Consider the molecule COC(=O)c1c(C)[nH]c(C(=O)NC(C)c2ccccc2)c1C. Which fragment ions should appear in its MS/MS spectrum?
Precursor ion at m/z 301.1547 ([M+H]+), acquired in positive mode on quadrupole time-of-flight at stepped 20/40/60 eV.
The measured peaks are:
strong (>30%): 105.0705 [C8H9+] 180.0664 [C9H10NO3+] 197.0929 [C9H13N2O3+]
medium (5-30%): 77.0396 [C6H5+] 79.0550 [C6H7+] 103.0552 [C8H7+] 122.0609 [C7H8NO+] 301.1558 [C17H21N2O3+]
weak (<5%): 120.0452 [C7H6NO+] 148.0400 [C8H6NO2+] 154.0870 [C8H12NO2+]
Ion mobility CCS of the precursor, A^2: 172.1
